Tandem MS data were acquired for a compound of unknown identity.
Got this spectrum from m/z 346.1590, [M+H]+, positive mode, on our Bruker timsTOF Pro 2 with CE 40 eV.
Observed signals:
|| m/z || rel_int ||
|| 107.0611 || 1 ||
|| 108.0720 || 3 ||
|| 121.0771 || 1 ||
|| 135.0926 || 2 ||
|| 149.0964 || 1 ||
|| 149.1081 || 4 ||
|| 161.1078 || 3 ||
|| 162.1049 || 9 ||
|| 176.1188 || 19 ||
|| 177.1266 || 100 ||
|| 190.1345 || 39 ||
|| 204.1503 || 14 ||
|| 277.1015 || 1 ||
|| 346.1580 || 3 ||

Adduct [M+H]+ -> M = 346.1590 - 1.0073 = 345.1517 Da
57 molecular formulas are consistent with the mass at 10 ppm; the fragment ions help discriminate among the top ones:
C15H24FN3O3S -1.5 ppm, 100%
C18H23N3O2S +1.8 ppm, 100%
C13H24ClN7S +4.3 ppm, 100%
C11H20FN9OS +6.3 ppm, 100%
Explained-intensity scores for C18H23N3O2S and C13H24ClN7S are indistinguishable; the molecular formula is C18H23N3O2S (+1.8 ppm, RDBE 9).
With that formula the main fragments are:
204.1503 C12H18N3+, loss of C6H6O2S
190.1345 C11H16N3+, loss of C7H8O2S
176.1188 C10H14N3+, loss of C8H10O2S
149.1081 C9H13N2+, loss of C9H11NO2S
Rough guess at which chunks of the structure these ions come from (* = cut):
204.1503 *CCN1CCc2cnc(C(C)C)nc2C1
190.1345 *CN1CCc2cnc(C(C)C)nc2C1
176.1188 *N1CCc2cnc(C(C)C)nc2C1
The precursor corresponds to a C18H23N3O2S species with structure CC(C)c1ncc2c(n1)CN(CCS(=O)(=O)c1ccccc1)CC2.
